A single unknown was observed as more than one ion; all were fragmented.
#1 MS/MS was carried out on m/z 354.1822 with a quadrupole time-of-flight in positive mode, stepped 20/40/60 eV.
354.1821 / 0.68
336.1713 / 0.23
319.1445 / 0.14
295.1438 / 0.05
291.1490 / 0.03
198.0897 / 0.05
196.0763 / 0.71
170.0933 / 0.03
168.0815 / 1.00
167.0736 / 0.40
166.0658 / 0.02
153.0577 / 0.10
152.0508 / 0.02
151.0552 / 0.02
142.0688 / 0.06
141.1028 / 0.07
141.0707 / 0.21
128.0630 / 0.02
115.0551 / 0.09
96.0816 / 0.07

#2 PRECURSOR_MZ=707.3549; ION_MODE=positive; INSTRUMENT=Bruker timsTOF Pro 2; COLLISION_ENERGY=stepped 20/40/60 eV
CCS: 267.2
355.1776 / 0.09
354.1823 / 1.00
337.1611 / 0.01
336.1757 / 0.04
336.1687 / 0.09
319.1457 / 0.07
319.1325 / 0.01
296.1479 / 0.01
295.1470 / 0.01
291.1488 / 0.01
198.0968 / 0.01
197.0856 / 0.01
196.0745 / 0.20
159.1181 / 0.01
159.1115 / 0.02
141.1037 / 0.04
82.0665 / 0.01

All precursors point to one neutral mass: 353.1749 from 354.1822 as [M+H]+; 353.1738 from 707.3549 as [2M+H]+.
Molecular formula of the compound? C20H23N3O3
Note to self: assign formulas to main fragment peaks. from the [M+H]+ precursor, 336.1713 C20H22N3O2+, 319.1445 C20H19N2O2+, 196.0763 C13H10NO+, 168.0815 C12H10N+, 167.0736 C12H9N+
Translate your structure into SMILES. Cc1ccc(-c2cncc(C(=O)N3CCCC(O)(CC(N)=O)C3)c2)cc1
